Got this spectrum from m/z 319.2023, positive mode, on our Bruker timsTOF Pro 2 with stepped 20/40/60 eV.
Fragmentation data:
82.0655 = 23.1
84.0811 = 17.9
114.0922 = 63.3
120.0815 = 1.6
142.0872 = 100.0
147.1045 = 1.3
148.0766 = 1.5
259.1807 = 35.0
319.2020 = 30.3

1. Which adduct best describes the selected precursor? [M+H]+
2. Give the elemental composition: C18H26N2O3
3. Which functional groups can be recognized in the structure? ester, amide, methoxy, tertiary amine, benzene ring, pyrrolidine
4. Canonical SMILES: COC(=O)C1CCCN1CC(=O)Nc1c(C)cccc1C(C)C
